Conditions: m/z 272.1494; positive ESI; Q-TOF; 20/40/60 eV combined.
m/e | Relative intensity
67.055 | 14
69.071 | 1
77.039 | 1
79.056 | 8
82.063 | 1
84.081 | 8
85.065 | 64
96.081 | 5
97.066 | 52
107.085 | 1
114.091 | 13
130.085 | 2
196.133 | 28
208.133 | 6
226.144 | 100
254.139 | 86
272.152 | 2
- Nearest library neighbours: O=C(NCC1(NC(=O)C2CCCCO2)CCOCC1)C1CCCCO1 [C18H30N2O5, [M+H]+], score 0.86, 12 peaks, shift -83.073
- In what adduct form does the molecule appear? [M+H]+
- Exact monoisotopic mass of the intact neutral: 271.1420
- What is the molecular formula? C13H21NO5
- Rings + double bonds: 4
- Which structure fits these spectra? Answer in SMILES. O=C(NCC1(C(=O)O)CCOCC1)C1CCCCO1
